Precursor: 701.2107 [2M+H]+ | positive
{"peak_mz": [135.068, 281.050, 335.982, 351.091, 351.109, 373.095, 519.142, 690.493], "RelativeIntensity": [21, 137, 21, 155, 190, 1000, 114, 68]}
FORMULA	C17H19ClN2O4
GROUPS	carboxylic acid; amide; benzene ring; aryl chloride
SMILES	Cc1noc(C)c1N(C)C(=O)CC(C)(C(=O)O)c1ccc(Cl)cc1
INSTRUMENT	Bruker timsTOF Pro 2
COLLISION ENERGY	stepped 20/40/60 eV
CCS	245.7
